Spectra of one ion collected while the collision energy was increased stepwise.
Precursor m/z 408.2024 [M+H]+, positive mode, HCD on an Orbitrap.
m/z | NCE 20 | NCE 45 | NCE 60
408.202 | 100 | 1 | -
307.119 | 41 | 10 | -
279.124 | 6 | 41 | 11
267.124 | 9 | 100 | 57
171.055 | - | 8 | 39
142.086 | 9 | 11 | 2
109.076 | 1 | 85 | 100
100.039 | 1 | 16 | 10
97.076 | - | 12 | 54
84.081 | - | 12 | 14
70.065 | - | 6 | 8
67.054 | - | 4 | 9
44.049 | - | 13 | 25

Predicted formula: C22H25N5O3. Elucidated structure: O=C(Cn1c(-n2nc(C)cc2C)nc(-c2ccccc2)cc1=O)NCC1CCCO1.
